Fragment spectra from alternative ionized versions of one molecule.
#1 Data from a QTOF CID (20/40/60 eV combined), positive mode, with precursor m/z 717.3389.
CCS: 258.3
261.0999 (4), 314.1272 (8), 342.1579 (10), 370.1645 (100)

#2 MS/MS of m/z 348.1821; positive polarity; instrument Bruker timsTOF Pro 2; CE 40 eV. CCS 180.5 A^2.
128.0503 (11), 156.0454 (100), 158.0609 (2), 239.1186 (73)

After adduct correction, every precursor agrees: 347.1748 from 717.3389 as [2M+Na]+; 347.1748 from 348.1821 as [M+H]+.
Question: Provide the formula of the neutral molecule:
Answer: C20H21N5O
Question: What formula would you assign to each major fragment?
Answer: from the [2M+Na]+ precursor, 370.1645 C20H21N5NaO+, 261.0999 C15H14N2NaO+
Question: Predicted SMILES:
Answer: O=C(c1cccc2cccnc12)N1CCCC1Cn1cc(C2CC2)nn1
